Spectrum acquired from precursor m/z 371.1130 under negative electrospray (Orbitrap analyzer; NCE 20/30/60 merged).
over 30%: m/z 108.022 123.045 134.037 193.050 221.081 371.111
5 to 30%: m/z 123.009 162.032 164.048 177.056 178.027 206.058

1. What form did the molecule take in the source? [M-H]-
2. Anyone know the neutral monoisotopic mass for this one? 372.1209
3. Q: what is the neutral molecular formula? C20H20O7
4. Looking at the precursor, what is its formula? C20H19O7-
5. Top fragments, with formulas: 221.081 C12H13O4-, 193.050 C10H9O4-, 108.022 C6H4O2-
6. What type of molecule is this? Dibenzylbutane lignans
7. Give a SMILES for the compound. COc1cc(C(=O)C2(C)OC2(C)C(=O)c2ccc(O)c(OC)c2)ccc1O
